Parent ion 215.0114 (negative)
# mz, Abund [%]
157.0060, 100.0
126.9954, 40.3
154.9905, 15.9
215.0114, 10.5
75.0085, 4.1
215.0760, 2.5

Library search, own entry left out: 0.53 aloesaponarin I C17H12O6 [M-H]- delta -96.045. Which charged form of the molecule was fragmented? [M-H]-. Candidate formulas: C13H3F3 (0.0 ppm), C9H9ClO4 (-1.2 ppm), C7H5FN2O5 (+2.0 ppm), C8H9FN2S2 (-2.0 ppm), C4H10Cl2N4O2 (+2.8 ppm); 9 CHNOPSFCl formulas within 5 ppm. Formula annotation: C9H9ClO4. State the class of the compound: Phenoxyacetic acid derivatives. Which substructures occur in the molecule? carboxylic acid; alcohol; benzene ring; aryl chloride. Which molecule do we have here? Cloxyfonac. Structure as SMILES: O=C(O)COc1ccc(Cl)cc1CO. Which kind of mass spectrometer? Orbitrap ID-X. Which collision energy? merged NCE 15/20/60.
